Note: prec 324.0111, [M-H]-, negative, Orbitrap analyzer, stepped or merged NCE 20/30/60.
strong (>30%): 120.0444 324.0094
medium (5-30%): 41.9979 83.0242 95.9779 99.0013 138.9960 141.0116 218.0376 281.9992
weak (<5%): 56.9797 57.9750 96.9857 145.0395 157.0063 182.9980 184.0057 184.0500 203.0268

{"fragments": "281.9992 C10H8N3O3S2-; 141.0116 C5H5N2OS-; 138.9960 C5H3N2OS-; 120.0444 C7H6NO-; 99.0013 C3H3N2S-; 96.9857 C3HN2S-; 95.9779 C3N2S-; 41.9979 CNO-", "neutral_losses": "C2H2O (ketene) to 281.9992", "diagnostic_ions": "41.9979 = cyanate", "formula": "C12H11N3O4S2", "smiles": "N(C(C)=O)c1ncc(S(=O)(=O)NC(=O)c2ccccc2)s1"}
